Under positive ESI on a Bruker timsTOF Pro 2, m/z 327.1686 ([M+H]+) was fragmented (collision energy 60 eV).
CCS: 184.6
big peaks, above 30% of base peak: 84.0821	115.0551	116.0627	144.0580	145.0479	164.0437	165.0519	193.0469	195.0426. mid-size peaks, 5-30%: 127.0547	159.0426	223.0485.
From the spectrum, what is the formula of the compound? C17H21F3N2O. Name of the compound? N-methyl-1-{2-[3-(trifluoromethyl)phenyl]cyclopropanecarbonyl}piperidin-3-amine. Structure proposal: CNC1CCCN(C(=O)C2CC2c2cccc(C(F)(F)F)c2)C1.
